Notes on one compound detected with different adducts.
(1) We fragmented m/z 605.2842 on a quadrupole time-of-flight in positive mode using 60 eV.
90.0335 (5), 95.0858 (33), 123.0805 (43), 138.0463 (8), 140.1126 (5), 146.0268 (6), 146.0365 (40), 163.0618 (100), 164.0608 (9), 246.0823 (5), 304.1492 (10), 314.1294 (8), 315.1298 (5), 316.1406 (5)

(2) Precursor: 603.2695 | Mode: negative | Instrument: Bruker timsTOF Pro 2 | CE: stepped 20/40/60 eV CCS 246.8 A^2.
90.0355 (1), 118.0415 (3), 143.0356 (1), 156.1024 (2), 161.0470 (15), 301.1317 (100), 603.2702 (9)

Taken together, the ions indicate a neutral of 302.1385 from 605.2842 as [2M+H]+, 302.1384 from 603.2695 as [2M-H]-.
1. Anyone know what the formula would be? C15H18N4O3
2. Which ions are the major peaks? from the [2M+H]+ precursor, 163.0618 C7H7N4O+; 146.0365 C7H4N3O+; 123.0805 C8H11O+; 95.0858 C7H11+
3. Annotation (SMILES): CC1(NC(=O)c2ccc3[nH]nnc3c2)CCCCC1C(=O)O
